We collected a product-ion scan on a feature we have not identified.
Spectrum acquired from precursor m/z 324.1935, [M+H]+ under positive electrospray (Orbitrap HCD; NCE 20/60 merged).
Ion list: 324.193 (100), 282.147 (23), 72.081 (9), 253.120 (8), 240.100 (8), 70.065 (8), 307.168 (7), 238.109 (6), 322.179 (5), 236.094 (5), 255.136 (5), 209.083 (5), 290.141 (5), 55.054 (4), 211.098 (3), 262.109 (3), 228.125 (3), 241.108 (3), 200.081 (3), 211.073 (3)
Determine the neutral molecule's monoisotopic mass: 323.1858. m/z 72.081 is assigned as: C4H10N+. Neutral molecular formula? C17H21N7. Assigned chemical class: Diazanaphthalenes / Naphthyridines. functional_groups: nitrile; pyridine; pyrrolidine. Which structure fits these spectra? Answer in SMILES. N#Cc1c(N2CCCC2)nc(N)c2c(N)nc(N3CCCC3)cc12.
